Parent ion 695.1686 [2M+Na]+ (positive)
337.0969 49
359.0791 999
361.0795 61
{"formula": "C14H16N4O4S", "instrument": "Bruker timsTOF Pro 2", "collision_energy": "stepped 20/40/60 eV", "ccs": "246.6"}
